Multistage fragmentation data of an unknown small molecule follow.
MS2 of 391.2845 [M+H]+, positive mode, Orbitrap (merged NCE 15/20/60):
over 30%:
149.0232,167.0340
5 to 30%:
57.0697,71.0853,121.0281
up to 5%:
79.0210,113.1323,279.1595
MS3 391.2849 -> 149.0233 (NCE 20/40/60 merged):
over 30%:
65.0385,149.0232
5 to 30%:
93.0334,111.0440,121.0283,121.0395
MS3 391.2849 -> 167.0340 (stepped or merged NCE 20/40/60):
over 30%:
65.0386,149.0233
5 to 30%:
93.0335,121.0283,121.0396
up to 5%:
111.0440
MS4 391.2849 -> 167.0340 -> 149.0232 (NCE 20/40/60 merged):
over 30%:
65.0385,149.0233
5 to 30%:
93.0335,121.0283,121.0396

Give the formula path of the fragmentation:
C24H39O4+ -(C16H34O)-> C8H5O3+
C24H39O4+ -(C16H32)-> C8H7O4+ -(H2O)-> C8H5O3+
- Top-ranked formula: C24H38O4
- Canonical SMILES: CCCCCCCCOC(=O)c1ccccc1C(=O)OCCCCCCCC
- Putative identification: Dioctyl phthalate
